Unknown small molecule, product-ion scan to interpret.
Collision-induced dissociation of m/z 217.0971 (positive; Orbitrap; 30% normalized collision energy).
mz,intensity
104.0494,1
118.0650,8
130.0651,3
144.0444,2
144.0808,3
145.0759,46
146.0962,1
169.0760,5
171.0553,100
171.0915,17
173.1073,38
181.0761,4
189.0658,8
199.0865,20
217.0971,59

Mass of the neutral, [M+H]+ basis: 217.0971 - 1.0073 = 216.0898 Da
Q: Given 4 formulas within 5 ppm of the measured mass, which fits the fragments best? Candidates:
C12H12N2O2 -0.3 ppm, 98%
C9H16ClF3 +2.6 ppm, 0%
C7H13ClN6 +3.7 ppm, 0%
C7H15F3N2S -4.5 ppm, 0%
Flag: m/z 171.0553 has no C9H16ClF3-derived formula; C12H12N2O2 gives C10H7N2O+.
With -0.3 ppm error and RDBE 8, C12H12N2O2 fits the fragments better than the alternatives.
With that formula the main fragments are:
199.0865 C12H11N2O+, loss of water (H2O)
173.1073 C11H13N2+, loss of carbon dioxide (CO2)
171.0915 C11H11N2+, loss of formic acid (or H2O + CO) (CH2O2)
171.0553 C10H7N2O+, loss of C2H6O
145.0759 C9H9N2+, loss of C3H4O2
Substructures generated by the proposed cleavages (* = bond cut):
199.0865 *C(=O)c1cnn(CC)c1-c1ccccc1
173.1073 *c1cnn(CC)c1-c1ccccc1
171.0915 *c1cnn(CC)c1-c1ccccc1
171.0553 *C(=O)c1cnn(*)c1-c1ccccc1
The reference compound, CCn1ncc(C(=O)O)c1-c1ccccc1, has the formula C12H12N2O2.
